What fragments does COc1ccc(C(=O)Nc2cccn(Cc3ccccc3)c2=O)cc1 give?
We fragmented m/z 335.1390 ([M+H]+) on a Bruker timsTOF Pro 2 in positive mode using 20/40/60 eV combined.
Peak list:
77.039 17 C6H5+
91.054 5 C7H7+
92.026 7 C6H4O+
107.049 10 C7H7O+
135.045 100 C8H7O2+
317.128 2 C20H17N2O2+
335.138 2 C20H19N2O3+
